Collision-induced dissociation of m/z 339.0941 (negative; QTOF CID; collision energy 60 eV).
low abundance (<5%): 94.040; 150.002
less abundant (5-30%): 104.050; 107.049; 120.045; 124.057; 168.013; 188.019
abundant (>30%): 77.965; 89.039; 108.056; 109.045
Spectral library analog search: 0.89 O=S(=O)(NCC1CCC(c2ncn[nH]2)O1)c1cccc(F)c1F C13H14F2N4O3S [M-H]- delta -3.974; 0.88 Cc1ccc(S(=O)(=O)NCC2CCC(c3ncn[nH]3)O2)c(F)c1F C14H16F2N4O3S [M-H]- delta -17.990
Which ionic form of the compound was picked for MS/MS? [M-H]-
Candidate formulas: C9H20F4N4OS2 (-0.3 ppm), C14H17FN4O3S (+2.5 ppm), C17H22ClO3P (+5.5 ppm), C12H22ClF4O2P (+9.3 ppm), C19H17FN2OS (-9.4 ppm); 89 CHNOPSFCl formulas within 10 ppm
What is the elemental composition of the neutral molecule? C14H17FN4O3S
Main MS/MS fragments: 109.045 C7H6F-, 108.056 C5H6N3-, 89.039 C7H5-
Which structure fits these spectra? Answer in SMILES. Cc1cccc(S(=O)(=O)NCC2CCC(c3ncn[nH]3)O2)c1F
